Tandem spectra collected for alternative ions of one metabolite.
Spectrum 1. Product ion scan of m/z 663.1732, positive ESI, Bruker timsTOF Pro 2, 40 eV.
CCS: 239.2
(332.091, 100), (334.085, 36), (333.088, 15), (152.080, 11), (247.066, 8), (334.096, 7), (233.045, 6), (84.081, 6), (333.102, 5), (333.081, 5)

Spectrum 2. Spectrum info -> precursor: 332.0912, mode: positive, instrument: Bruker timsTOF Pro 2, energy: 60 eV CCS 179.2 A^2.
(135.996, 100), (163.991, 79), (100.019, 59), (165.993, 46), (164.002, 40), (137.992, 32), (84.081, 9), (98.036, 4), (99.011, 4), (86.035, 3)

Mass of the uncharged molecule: 331.0830 from 663.1732 as [2M+H]+, 331.0839 from 332.0912 as [M+H]+.
- State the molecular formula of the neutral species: C15H14ClN5O2
- What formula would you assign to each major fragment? from the [M+H]+ precursor, 163.991 C8H3ClNO+, 135.996 C7H3ClN+, 100.019 C7H2N+, 98.036 C3H4N3O+, 84.081 C5H10N+
- Enter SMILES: N#Cc1ccc(Cl)c(C(=O)N2CCCCC2c2nc(=O)[nH][nH]2)c1
- Which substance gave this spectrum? 4-chloro-3-[2-(5-oxo-2,5-dihydro-1H-1,2,4-triazol-3-yl)piperidine-1-carbonyl]benzonitrile
